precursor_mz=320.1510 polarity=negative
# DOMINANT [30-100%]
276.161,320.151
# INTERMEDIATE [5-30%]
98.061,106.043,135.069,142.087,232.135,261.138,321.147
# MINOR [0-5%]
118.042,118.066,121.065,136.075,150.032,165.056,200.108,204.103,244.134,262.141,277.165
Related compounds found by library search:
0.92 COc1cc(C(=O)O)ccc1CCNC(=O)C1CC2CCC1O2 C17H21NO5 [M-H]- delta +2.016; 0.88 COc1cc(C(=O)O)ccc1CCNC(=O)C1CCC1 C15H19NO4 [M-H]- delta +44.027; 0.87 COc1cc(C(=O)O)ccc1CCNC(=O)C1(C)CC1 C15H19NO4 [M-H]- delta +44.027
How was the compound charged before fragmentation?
[M-H]-
Predicted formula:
C17H23NO5
Fragment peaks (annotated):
276.161 C16H22NO3-; 261.138 C15H19NO3-; 98.061 C5H8NO-
What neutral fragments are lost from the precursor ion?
CO2 (carbon dioxide) to 276.161
Canonical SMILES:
COc1cc(C(=O)O)ccc1CCNC(=O)C1CC(C)OC1C
Instrument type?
Bruker timsTOF Pro 2
Which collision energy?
20/40/60 eV combined
CCS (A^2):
186.8
